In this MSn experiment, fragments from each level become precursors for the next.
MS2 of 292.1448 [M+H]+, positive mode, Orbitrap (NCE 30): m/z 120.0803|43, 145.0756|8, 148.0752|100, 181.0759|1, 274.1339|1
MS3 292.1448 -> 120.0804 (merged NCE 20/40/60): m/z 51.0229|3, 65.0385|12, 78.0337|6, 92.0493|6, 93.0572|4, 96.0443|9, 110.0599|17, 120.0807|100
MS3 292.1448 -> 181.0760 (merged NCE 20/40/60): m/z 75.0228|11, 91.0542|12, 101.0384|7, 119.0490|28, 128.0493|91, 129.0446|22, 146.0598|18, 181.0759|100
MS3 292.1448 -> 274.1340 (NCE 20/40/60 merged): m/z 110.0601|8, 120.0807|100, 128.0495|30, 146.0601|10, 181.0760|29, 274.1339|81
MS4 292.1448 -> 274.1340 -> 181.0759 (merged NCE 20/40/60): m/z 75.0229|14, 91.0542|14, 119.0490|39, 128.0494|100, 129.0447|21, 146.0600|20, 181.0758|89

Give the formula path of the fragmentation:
C18H18N3O+ -(C10H8N2O)-> C8H10N+
C18H18N3O+ -(C6H9NO)-> C12H9N2+
C18H18N3O+ -(H2O)-> C18H16N3+ -(C6H7N)-> C12H9N2+
1. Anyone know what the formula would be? C18H17N3O
2. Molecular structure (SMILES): O=C(CCCc1ccccn1)Nc1cnc2ccccc2c1
